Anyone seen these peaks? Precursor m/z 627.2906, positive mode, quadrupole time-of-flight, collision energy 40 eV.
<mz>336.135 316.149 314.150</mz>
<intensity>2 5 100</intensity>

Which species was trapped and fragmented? [2M+H]+. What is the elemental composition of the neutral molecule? C17H19N3O3. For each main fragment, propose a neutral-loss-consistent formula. 314.150 C17H20N3O3+. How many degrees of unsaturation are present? 10.
